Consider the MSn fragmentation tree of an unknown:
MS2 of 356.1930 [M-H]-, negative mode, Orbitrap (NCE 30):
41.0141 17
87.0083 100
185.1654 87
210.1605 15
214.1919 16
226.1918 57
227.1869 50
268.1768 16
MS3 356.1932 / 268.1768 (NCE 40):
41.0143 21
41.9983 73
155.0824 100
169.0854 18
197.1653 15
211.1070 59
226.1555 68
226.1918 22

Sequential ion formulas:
C15H26N5O5-, minus C3H4O3 gives C12H22N5O2-
Formula: C15H27N5O5
What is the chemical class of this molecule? Organoheterocyclic compounds > Epoxides > Oxirane carboxylic acids and derivatives
What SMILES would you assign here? CC(C)CC(NC(=O)C1OC1C(=O)O)C(=O)NCCCCN=C(N)N
What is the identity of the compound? (2S,3S)-3-[[(2S)-1-(4-carbamimidamidobutylamino)-4-methyl-1-oxopentan-2-yl]carbamoyl]oxirane-2-carboxylic acid
